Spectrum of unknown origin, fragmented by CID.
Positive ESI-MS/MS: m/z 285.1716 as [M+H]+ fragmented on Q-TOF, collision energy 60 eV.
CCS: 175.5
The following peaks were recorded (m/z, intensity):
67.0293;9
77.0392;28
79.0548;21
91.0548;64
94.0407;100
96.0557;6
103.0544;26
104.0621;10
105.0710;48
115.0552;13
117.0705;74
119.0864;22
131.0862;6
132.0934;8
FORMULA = C16H20N4O
SMILES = N(CCc1ccc(C(C)C)cc1)C(=O)c1nccnc1N
